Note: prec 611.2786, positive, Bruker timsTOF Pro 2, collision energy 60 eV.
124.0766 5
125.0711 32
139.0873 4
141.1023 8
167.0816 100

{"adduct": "[2M+H]+", "neutral_mass": "305.1351", "formula": "C13H18F3N3O2", "groups": "lactam, urea, piperazine, trifluoromethyl", "smiles": "O=C1CCC2CN(C(=O)NC(C3CC3)C(F)(F)F)CCN12"}
